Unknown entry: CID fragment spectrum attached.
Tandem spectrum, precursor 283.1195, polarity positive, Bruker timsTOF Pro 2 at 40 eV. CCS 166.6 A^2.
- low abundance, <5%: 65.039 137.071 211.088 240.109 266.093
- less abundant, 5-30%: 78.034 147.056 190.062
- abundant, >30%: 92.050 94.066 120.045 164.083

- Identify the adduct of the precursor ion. [M+H]+
- Which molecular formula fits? C15H14N4O2
- SMILES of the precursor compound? Cc1ncccc1C(=O)Nc1ncnc2oc(C)c(C)c12
